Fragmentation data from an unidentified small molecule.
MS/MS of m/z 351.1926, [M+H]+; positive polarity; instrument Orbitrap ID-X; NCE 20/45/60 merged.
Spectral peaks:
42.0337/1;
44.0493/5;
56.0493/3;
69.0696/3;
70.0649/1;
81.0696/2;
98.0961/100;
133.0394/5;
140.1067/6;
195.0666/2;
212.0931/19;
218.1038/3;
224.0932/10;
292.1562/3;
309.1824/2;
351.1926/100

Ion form [M+H]+; neutral M computed as 351.1926 - 1.0073 = 350.1853.
Against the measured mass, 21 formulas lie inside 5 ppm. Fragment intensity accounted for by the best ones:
C15H27FN2O6 0.0 ppm, 95%
C19H22N6O -0.5 ppm, 100%
C16H31FN2OS2 -2.5 ppm, 97%
Tied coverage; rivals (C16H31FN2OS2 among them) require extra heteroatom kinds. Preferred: C19H22N6O, -0.5 ppm, RDBE 12.
Fragment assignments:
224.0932 C12H10N5+, loss of C7H13NO
212.0931 C11H10N5+, loss of C8H13NO
140.1067 C8H14NO+, loss of C11H9N5
98.0961 C6H12N+, loss of C13H11N5O
44.0493 C2H6N+, loss of C17H17N5O
Likely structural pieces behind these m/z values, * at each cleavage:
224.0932 *CNc1ncnc2c1ncn2-c1ccccc1
212.0931 *Nc1ncnc2c1ncn2-c1ccccc1
140.1067 *CC1CCN(C(C)=O)CC1
98.0961 *CC1CCN(*)CC1
Result: 1-(4-{[(9-phenyl-9H-purin-6-yl)amino]methyl}piperidin-1-yl)ethan-1-one | C19H22N6O | CC(=O)N1CCC(CNc2ncnc3c2ncn3-c2ccccc2)CC1
